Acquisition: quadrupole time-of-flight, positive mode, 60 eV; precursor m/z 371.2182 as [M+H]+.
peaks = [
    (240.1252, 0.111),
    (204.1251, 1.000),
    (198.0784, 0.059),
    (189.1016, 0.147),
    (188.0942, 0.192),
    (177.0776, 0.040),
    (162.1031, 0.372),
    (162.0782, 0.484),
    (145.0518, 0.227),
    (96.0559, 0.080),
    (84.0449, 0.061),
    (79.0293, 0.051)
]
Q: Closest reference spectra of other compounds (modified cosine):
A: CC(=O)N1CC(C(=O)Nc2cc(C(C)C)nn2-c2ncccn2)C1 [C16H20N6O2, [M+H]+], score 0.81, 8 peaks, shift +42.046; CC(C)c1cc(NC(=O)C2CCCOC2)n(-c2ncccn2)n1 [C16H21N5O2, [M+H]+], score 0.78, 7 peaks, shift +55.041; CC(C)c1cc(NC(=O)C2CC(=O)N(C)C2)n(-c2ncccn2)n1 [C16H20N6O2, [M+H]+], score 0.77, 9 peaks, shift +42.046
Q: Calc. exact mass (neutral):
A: 370.2117
Q: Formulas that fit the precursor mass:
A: C15H31FN2O7 (-1.6 ppm), C19H26N6O2 (-2.2 ppm), C16H35O7P (-3.0 ppm), C13H32Cl2N8 (-4.8 ppm); 51 CHNOPSFCl formulas within 10 ppm
Q: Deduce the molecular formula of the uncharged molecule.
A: C19H26N6O2
Q: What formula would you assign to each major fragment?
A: 204.1251 C10H14N5+; 162.1031 C9H12N3+; 162.0782 C7H8N5+
Q: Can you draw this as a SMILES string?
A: c1cnc(-n2nc(C(C)C)cc2NC(=O)C2CC(=O)N(C(C)(C)C)C2)nc1
